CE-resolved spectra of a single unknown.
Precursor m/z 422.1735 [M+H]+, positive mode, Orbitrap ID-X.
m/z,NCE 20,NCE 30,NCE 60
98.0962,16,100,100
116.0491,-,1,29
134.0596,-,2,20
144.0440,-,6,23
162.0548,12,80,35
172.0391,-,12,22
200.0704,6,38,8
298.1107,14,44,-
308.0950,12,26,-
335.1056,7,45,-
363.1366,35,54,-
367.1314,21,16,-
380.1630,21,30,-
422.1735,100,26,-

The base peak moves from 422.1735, C20H28N3O5S+, at the lowest energy to 98.0962, C6H12N+, at the highest.
Note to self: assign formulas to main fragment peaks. 380.1630 C18H26N3O4S+; 363.1366 C18H23N2O4S+; 335.1056 C16H19N2O4S+; 200.0704 C12H10NO2+; 98.0962 C6H12N+. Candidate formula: C20H27N3O5S. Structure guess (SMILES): CCc1noc(NC(C)=O)c1-c1ccc(OC)c(S(=O)(=O)N2CCC(C)CC2)c1. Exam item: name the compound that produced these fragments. N-(3-ETHYL-4-{4-METHOXY-3-[(4-METHYLPIPERIDIN-1-YL)SULFONYL]PHENYL}-1,2-OXAZOL-5-YL)ACETAMIDE.
